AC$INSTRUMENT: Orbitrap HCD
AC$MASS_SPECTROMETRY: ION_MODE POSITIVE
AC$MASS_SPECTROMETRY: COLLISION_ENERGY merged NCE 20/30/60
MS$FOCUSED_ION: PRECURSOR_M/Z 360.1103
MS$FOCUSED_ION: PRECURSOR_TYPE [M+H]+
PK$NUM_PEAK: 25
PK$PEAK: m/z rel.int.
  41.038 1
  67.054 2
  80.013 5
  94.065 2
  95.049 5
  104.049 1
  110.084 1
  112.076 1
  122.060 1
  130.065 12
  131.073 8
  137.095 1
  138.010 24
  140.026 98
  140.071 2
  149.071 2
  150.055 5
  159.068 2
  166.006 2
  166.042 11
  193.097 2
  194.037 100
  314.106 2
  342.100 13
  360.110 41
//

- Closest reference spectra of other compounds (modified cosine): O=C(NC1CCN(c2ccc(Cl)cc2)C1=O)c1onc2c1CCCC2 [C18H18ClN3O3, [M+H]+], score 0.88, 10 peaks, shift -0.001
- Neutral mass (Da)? 359.1037
- Formulas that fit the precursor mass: C12H19ClN7O2P (+1.1 ppm), C18H18ClN3O3 (-1.8 ppm), C10H15FN9O3P (+3.0 ppm), C15H18FNO8 (+3.8 ppm); 46 CHNOPSFCl formulas within 5 ppm
- Empirical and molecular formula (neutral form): C18H18ClN3O3
- What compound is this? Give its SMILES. O=C(NC1CCN(c2ccccc2Cl)C1=O)c1onc2c1CCCC2
